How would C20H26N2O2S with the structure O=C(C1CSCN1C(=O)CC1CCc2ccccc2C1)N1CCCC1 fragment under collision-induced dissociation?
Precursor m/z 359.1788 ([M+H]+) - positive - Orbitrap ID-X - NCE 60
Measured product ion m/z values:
{72.0804, 0.08}
{84.0805, 0.04}
{88.0212, 0.31}
{129.0695, 1.00}
